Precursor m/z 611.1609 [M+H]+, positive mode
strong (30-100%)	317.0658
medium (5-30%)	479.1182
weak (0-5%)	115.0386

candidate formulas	C27H30O16 (+0.4 ppm), C31H29F6O2PS (+1.0 ppm), C21H36Cl2N2O14 (-1.2 ppm), C22H40Cl2N2O9S2 (-2.6 ppm), C35H22F4N2O4 (+3.4 ppm); 506 CHNOPSFCl formulas within 5 ppm
formula	C27H30O16
neutral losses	C5H8O4 (an anhydropentose) to 479.1182
class	Flavonoids / Flavonoid glycosides
smiles	COc1cc(O)c2c(=O)c(OC3OC(CO)C(O)C(O)C3OC3OCC(O)C(O)C3O)c(-c3ccc(O)c(O)c3)oc2c1
instrument	Orbitrap ID-X
collision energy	NCE 15
